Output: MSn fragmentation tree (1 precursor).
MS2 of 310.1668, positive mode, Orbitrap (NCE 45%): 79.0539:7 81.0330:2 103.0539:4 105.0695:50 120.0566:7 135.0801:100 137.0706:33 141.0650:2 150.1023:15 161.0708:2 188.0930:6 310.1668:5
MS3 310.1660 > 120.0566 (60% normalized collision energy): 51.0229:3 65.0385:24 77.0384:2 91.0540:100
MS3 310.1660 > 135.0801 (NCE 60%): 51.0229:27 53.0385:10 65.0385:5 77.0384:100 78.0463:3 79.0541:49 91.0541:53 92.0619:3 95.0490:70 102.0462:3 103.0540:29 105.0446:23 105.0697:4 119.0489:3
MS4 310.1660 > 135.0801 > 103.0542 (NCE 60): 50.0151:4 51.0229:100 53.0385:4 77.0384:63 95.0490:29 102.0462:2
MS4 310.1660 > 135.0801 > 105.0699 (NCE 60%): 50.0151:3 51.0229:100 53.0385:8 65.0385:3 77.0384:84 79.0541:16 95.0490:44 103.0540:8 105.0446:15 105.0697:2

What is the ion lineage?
C17H20N5O+ -(C9H12N5)-> C8H8O+
C17H20N5O+ -(C8H9N5)-> C9H11O+ -(CH4O)-> C8H7+
C17H20N5O+ -(C8H9N5)-> C9H11O+ -(CH2O)-> C8H9+
Fragmented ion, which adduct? [M+H]+. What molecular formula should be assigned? C17H19N5O. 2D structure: COc1ccccc1CCNc1cc(-n2cc(C)cn2)ncn1. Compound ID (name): N-[2-(2-methoxyphenyl)ethyl]-6-(4-methyl-1H-pyrazol-1-yl)pyrimidin-4-amine.
